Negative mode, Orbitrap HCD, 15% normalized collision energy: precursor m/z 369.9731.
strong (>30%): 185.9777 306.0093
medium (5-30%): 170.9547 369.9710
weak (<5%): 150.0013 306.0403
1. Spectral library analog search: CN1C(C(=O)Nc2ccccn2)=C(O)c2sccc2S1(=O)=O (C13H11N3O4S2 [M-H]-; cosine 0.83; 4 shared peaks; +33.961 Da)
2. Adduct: [M-H]-
3. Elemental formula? C13H10ClN3O4S2
4. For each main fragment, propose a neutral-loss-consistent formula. 185.9777 C7H5ClNOS-
5. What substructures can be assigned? amide; sulfonamide; pyridine; thiophene; aryl chloride
6. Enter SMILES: CN1C(C(=O)Nc2ccccn2)=C(O)c2sc(Cl)cc2S1(=O)=O
7. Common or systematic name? Lornoxicam
